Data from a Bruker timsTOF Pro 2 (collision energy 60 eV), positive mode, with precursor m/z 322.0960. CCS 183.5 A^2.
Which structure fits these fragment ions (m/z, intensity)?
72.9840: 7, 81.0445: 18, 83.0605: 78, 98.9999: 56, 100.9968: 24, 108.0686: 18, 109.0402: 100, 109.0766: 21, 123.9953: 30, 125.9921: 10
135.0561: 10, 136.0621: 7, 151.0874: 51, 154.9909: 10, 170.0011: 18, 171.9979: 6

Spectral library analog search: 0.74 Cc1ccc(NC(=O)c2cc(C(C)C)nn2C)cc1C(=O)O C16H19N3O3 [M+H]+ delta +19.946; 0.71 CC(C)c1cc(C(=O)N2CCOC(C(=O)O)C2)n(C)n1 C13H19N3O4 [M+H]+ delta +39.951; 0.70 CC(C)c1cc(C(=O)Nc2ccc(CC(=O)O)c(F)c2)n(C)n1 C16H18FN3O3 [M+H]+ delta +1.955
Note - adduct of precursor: [M+H]+
Monoisotopic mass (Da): 321.0880
Which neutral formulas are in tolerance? C7H18Cl2FN7O2 (+1.3 ppm), C15H16ClN3O3 (+2.2 ppm), C12H23Cl2F2NS (-2.8 ppm), C12H20Cl2F3NO (+4.1 ppm), C11H20N3O4PS (-7.8 ppm); 68 CHNOPSFCl formulas within 10 ppm
What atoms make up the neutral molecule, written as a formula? C15H16ClN3O3
Which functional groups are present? carboxylic acid, amide, benzene ring, pyrazole, aryl chloride
Identify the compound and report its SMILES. CC(C)c1cc(C(=O)Nc2cc(Cl)cc(C(=O)O)c2)n(C)n1
